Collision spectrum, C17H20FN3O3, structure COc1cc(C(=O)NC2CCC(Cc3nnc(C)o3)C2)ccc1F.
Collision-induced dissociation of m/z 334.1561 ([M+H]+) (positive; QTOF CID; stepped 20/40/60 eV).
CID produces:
BEGIN PEAKS
(77.039, 0.07)
(95.029, 0.14)
(97.045, 0.03)
(110.017, 0.07)
(125.040, 0.24)
(126.092, 0.03)
(153.036, 1.00)
(165.103, 0.20)
(209.072, 0.06)
(334.156, 0.37)
END PEAKS
